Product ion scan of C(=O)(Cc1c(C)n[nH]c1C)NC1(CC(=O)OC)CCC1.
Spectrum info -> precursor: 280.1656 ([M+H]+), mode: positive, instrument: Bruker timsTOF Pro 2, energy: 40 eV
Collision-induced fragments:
**High** 109.076 [C6H9N2+]
**Mid** 85.065 [C5H9O+], 95.050 [C6H7O+], 137.071 [C7H9N2O+]
**Low** 68.050 [C4H6N+], 127.076 [C7H11O2+], 154.098 [C7H12N3O+]
CCS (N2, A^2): 170.8
